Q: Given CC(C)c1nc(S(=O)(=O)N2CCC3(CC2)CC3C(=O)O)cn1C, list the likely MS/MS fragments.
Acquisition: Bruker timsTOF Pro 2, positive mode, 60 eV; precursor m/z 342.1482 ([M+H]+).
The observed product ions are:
77.039/65 [C6H5+]
79.054/25 [C6H7+]
80.050/31 [C5H6N+]
81.045/18 [C4H5N2+]
81.057/14 [C5H7N+]
81.070/14 [C6H9+]
82.065/64 [C5H8N+]
91.054/28 [C7H7+]
93.057/15 [C6H7N+]
93.070/13 [C7H9+]
94.066/15 [C6H8N+]
96.081/48 [C6H10N+]
102.038/12 [C4H8NS+]
107.061/31 [C6H7N2+]
108.068/47 [C6H8N2+]
108.081/53 [C7H10N+]
110.096/13 [C7H12N+]
123.092/100 [C7H11N2+]
143.064/12 [C6H11N2S+]
187.054/75
